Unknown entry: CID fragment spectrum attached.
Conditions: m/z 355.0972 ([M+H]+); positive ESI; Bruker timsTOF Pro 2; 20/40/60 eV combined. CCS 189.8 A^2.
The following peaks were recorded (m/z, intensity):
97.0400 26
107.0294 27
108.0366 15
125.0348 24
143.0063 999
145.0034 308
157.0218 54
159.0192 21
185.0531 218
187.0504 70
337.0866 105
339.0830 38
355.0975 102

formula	C15H16ClFN4O3
name	1-({[1-(4-chloro-2-fluorophenyl)-2-methylpropyl]carbamoyl}methyl)-1H-1,2,3-triazole-4-carboxylic acid
smiles	CC(C)C(NC(=O)Cn1cc(C(=O)O)nn1)c1ccc(Cl)cc1F
